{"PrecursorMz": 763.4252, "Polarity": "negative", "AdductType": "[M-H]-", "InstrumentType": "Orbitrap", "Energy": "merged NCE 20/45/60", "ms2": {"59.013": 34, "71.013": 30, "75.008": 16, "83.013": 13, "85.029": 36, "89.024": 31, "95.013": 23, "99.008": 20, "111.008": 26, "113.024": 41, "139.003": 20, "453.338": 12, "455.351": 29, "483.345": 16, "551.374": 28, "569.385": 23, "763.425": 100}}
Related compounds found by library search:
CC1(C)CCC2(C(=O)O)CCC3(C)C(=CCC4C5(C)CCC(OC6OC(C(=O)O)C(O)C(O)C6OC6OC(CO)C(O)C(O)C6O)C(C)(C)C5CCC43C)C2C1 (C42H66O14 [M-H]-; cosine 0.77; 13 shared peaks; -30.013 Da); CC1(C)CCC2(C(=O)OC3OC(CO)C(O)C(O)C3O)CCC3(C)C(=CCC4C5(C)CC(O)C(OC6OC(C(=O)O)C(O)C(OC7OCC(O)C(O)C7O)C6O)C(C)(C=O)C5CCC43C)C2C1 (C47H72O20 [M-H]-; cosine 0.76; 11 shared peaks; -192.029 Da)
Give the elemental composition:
C41H64O13
Peak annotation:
551.374 C35H51O5-, 455.351 C30H47O3-, 113.024 C5H5O3-, 111.008 C5H3O3-, 89.024 C3H5O3-, 85.029 C4H5O2-, 71.013 C3H3O2-, 59.013 C2H3O2-
Name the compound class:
Terpene glycosides
Which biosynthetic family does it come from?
Terpenoids > Triterpenoids > Oleanane triterpenoids
Contained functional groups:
carboxylic acid; alcohol; glycoside
Which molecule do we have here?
Momordin Ic
Connectivity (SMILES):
CC1(C)CCC2(C(=O)O)CCC3(C)C(=CCC4C5(C)CCC(OC6OC(C(=O)O)C(O)C(OC7OCC(O)C(O)C7O)C6O)C(C)(C)C5CCC43C)C2C1
Source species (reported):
Momordica cochinchinensis, Anredera baselloides, Anredera cordifolia
